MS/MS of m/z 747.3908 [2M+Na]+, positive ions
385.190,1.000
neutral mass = 362.2006
formula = C20H27FN2O3
instrument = Bruker timsTOF Pro 2
collision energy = 40 eV
ccs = 258.5
